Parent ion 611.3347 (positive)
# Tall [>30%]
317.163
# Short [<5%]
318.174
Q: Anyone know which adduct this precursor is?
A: [2M+Na]+
Q: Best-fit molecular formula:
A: C19H22N2O
Q: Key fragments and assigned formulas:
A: 317.163 C19H22N2NaO+
Q: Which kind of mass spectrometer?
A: Bruker timsTOF Pro 2
Q: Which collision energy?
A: 20/40/60 eV combined
Q: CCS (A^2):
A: 245.2
